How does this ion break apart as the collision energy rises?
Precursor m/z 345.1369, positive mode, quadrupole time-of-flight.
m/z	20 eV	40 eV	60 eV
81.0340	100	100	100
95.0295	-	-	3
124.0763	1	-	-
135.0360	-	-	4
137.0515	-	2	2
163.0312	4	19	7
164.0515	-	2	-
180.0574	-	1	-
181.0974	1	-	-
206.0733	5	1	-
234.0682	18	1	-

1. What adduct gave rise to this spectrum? [M+H]+
2. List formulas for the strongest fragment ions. 234.0682 C11H9FN3O2+; 163.0312 C8H4FN2O+; 81.0340 C5H5O+
3. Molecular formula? C17H17FN4O3
4. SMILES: CC(NC(=O)N(C)Cc1ccco1)c1nc(-c2ccc(F)cc2)no1
